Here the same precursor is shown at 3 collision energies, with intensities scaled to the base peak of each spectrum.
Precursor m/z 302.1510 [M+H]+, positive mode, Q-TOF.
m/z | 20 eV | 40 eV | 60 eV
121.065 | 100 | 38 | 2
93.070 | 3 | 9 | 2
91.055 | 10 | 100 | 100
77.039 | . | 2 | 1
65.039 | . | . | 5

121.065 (C8H9O+) dominates at low energy and 91.055 (C7H7+) at high energy.
Neutral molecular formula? C16H19N3O3
Putative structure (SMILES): COc1ccccc1CN(CCO)C(=O)c1ccc(C)nn1
